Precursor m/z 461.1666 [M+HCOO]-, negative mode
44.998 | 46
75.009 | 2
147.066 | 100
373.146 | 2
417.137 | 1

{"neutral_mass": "416.1682", "candidate_formulas": "C19H28O10 (+0.4 ppm), C22H29N2O2PS (-0.8 ppm), C11H23F3N10O2S (+1.4 ppm), C24H24N4OS (+3.2 ppm); 72 CHNOPSFCl formulas within 5 ppm", "formula": "C19H28O10", "class": "Carbohydrates and carbohydrate conjugates", "smiles": "CCC(C)(O)C(O)C(=O)OCc1ccc(OC2OC(CO)C(O)C(O)C2O)cc1", "instrument": "Orbitrap ID-X", "collision_energy": "NCE 30%"}
